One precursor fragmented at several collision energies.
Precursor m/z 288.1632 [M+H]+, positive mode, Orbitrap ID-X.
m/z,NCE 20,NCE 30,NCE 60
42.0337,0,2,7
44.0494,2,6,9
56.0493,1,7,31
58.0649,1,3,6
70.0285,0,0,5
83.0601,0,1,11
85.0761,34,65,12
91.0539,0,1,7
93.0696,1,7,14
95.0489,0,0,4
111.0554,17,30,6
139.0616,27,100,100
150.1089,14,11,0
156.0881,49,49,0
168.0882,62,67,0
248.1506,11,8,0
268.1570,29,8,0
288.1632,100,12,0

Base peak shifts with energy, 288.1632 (C12H20F2N5O+) first, then 139.0616 (C5H7N4O+) at the top of the ramp.
FRAGMENTS	268.1570 C12H19FN5O+; 248.1506 C12H18N5O+; 168.0882 C6H10N5O+; 156.0881 C5H10N5O+; 150.1089 C7H14F2N+; 139.0616 C5H7N4O+; 111.0554 C5H7N2O+; 93.0696 C7H9+
FORMULA	C12H19F2N5O
SMILES	Cc1c(NC(=O)NCC2CCCCC2(F)F)nnn1C
